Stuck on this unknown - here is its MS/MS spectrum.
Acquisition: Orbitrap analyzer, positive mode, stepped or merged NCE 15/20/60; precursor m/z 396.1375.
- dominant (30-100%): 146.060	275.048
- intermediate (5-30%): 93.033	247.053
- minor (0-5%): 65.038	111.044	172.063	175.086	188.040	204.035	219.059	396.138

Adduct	[M+H]+
Precursor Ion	C21H22N3O3S+
Fragments	275.048 C13H11N2O3S+, 247.053 C12H11N2O2S+, 146.060 C9H8NO+, 93.033 C6H5O+, 65.038 C5H5+
Formula	C21H21N3O3S
Smiles	COc1ccccc1-n1ccnc(SCC(=O)Nc2cc(C)ccc2C)c1=O
